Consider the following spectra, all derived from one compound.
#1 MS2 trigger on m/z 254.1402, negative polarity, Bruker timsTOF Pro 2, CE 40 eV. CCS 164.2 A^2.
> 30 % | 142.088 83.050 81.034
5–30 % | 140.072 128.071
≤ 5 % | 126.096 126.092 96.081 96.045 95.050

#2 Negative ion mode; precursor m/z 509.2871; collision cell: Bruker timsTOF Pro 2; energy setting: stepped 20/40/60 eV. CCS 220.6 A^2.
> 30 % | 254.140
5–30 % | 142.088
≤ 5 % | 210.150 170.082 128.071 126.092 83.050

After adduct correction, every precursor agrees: 255.1475 from 254.1402 as [M-H]-; 255.1472 from 509.2871 as [2M-H]-.
FORMULA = C13H21NO4
FRAGMENTS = from the [2M-H]- precursor, 254.140 C13H20NO4-, 170.082 C8H12NO3-, 142.088 C7H12NO2-, 83.050 C5H7O-
SMILES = O=C(O)CC1CCN(C(=O)C2(O)CCCC2)CC1
